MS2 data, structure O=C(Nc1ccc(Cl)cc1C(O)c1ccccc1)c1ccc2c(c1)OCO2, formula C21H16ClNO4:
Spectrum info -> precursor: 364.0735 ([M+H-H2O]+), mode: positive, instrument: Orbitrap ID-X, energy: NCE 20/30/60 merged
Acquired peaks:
dominant (over 30%) at m/z 364.0731 [C21H15ClNO3+], 242.0368 [C14H9ClNO+], 149.0232 [C8H5O3+].
intermediate (5 to 30%) at m/z 214.0420 [C13H9ClN+], 207.0679 [C14H9NO+].
minor (up to 5%) at m/z 286.0271 [C15H9ClNO3+], 206.0603 [C14H8NO+], 179.0729 [C13H9N+], 165.0699 [C13H9+], 139.0389, 121.0282 [C7H5O2+], 65.0383 [C5H5+].
